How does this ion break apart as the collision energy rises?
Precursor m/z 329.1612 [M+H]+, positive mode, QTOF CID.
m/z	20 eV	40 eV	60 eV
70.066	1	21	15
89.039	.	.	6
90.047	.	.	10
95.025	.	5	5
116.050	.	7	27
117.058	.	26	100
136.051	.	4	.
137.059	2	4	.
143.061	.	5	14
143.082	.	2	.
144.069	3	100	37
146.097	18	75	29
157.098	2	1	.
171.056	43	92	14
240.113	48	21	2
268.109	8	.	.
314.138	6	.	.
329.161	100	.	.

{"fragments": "240.113 C14H14N3O+; 171.056 C10H7N2O+; 144.069 C9H8N2+; 143.061 C9H7N2+; 70.066 C4H8N+", "formula": "C17H20N4O3", "smiles": "CON(C)C(=O)C1CCCN1C(=O)c1cncn1-c1ccccc1"}
